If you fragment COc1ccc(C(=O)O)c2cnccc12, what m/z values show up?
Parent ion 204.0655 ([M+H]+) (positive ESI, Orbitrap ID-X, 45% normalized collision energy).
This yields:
189.042|1000; 161.047|851; 204.065|194; 144.044|147;
186.055|38
